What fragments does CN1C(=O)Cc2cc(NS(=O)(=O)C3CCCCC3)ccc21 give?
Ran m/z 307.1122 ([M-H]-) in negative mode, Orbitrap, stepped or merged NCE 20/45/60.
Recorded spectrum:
79.9568/4 <O3S->, 146.0486/16 <C8H6N2O->, 159.0566/4 <C9H7N2O->, 160.0639/51 <C9H8N2O->, 161.0715/28 <C9H9N2O->, 224.0255/10 <C9H8N2O3S->, 307.1120/100 <C15H19N2O3S->
